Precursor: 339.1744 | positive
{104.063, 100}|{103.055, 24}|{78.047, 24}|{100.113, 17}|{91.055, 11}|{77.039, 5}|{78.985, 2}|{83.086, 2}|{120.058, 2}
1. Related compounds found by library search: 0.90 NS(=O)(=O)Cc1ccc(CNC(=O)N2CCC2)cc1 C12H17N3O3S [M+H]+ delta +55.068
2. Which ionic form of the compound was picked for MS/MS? [M+H]+
3. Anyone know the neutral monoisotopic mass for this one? 338.1664
4. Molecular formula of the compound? C17H26N2O3S
5. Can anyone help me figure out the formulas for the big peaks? 104.063 C8H8+, 103.055 C8H7+, 78.047 C6H6+
6. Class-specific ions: 91.055 = benzyl/tropylium; 77.039 = phenyl
7. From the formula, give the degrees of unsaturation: 6
8. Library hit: 2-[(2-methanesulfonyl-1-phenylethyl)amino]-1-(3-methylpiperidin-1-yl)ethan-1-one
9. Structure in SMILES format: CC1CCCN(C(=O)CNC(CS(C)(=O)=O)c2ccccc2)C1
10. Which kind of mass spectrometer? Bruker timsTOF Pro 2
11. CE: 60 eV
12. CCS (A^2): 182.9
